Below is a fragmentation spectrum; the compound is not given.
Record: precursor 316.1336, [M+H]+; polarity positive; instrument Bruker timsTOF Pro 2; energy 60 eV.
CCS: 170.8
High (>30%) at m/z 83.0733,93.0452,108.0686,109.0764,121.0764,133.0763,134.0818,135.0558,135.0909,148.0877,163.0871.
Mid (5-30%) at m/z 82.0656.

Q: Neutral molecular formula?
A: C13H21N3O4S
Q: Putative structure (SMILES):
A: CCCS(=O)(=O)N1CCCC(c2nc(C(=O)O)c(C)[nH]2)C1
Q: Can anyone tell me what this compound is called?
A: 4-methyl-2-[1-(propane-1-sulfonyl)piperidin-3-yl]-1H-imidazole-5-carboxylic acid
